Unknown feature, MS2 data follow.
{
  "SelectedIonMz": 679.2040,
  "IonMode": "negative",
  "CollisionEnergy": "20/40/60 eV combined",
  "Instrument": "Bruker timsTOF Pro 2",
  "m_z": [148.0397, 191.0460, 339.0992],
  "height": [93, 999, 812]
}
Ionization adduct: [2M-H]-. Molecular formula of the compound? C18H16N2O5. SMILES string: O=C1COc2cc(C(=O)NCC(C(=O)O)c3ccccc3)ccc2N1.
